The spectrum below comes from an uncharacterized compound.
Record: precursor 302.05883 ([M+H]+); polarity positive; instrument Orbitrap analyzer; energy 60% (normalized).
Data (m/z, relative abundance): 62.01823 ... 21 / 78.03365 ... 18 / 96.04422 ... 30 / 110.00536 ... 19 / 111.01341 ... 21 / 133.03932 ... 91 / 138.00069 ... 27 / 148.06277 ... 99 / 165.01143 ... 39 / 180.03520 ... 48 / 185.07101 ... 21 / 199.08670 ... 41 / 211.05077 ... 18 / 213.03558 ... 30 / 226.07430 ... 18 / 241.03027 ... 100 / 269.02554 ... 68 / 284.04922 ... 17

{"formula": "C14H11N3O3S", "smiles": "COc1ccc2nc(Sc3ncccc3C(=O)O)[nH]c2c1"}
